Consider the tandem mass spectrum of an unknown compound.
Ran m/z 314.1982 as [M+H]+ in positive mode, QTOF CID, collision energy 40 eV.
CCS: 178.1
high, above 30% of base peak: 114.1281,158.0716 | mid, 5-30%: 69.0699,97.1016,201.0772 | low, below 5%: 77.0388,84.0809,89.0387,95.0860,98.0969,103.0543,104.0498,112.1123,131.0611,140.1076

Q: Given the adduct [M+H]+, what is the neutral mass? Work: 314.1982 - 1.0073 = 313.1909 Da.
The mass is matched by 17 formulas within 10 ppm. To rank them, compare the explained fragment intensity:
C17H23N5O +2.1 ppm, 100%
C16H27NO5 +6.4 ppm, 76%
C17H31NS2 +3.6 ppm, 74%
C12H23F4N5 +6.3 ppm, 74%
C9H25ClFN9 +1.2 ppm, 73%
m/z 131.0611 unexplained by C16H27NO5; explained by C17H23N5O as C8H7N2+.
C17H23N5O explains the most fragment signal, so it is taken as the formula (+2.1 ppm, 9 rings plus double bonds).
Assign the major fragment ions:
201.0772 C10H9N4O+, loss of C7H15N
158.0716 C9H8N3+, loss of C8H16N2O
114.1281 C7H16N+, loss of C10H8N4O
97.1016 C7H13+, loss of C10H11N5O
69.0699 C5H9+, loss of C12H15N5O
Fragment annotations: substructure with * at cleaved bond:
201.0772 *C(=O)NCc1cccc(-n2cncn2)c1
158.0716 *Cc1cccc(-n2cncn2)c1
114.1281 *N1CCC(C)CC1C
97.1016 *CCC(C)CC(*)C
With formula C17H23N5O, the structure that explains the spectrum is CC1CCN(C(=O)NCc2cccc(-n3cncn3)c2)C(C)C1.
